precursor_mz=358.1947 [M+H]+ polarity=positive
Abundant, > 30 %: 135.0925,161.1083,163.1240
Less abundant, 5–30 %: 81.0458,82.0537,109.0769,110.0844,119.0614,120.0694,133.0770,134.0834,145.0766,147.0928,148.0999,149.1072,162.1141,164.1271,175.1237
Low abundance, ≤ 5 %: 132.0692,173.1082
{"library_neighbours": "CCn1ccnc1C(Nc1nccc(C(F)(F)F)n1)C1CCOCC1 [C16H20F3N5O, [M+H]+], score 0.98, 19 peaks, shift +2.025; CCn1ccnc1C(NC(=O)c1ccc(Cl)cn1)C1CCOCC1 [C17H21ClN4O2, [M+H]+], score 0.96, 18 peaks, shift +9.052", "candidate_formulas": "C17H25F2N3O3 (+2.9 ppm), C15H22F3N7 (-4.1 ppm), C10H28N7O5P (-4.3 ppm), C21H28NO2P (+4.6 ppm), C17H28ClF4N (+7.8 ppm); 45 CHNOPSFCl formulas within 10 ppm", "formula": "C17H25F2N3O3", "fragments": "149.1072 C9H13N2+, 148.0999 C9H12N2+, 145.0766 C9H9N2+, 110.0844 C6H10N2+, 82.0537 C4H6N2+", "smiles": "CCn1ccnc1C(NC(=O)C(F)(F)C1(O)CCC1)C1CCOCC1", "name": "N-[(1-ethyl-1H-imidazol-2-yl)(oxan-4-yl)methyl]-2,2-difluoro-2-(1-hydroxycyclobutyl)acetamide", "instrument": "Bruker timsTOF Pro 2", "collision_energy": "60 eV", "ccs": "180.9"}
